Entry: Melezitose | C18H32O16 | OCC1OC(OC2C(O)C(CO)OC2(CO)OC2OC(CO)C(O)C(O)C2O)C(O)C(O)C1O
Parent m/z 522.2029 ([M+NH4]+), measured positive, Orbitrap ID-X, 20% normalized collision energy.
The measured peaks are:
85.028|69.0 [C4H5O2+] 97.028|26.2 [C5H5O2+] 127.039|65.7 [C6H7O3+] 145.050|100.0 [C6H9O4+] 163.060|14.6 [C6H11O5+] 259.083|2.1 289.093|3.0 325.115|2.1
